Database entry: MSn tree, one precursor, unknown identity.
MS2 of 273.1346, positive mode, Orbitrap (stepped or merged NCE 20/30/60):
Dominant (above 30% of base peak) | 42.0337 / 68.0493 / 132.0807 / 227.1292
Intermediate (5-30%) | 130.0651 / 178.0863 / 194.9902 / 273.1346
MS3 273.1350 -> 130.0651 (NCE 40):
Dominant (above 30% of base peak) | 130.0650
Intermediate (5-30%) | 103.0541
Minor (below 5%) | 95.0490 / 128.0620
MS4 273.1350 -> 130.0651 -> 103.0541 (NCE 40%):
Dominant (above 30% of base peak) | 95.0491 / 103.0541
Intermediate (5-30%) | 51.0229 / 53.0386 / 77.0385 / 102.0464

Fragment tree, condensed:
C14H17N4O2+ -(C5H9N3O2)-> C9H8N+ -(CHN)-> C8H7+
Adduct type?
[M+H]+
Formula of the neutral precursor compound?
C14H16N4O2
Translate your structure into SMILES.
N1(Cc2cn(C)nn2)Cc2ccccc2CC1C(=O)O
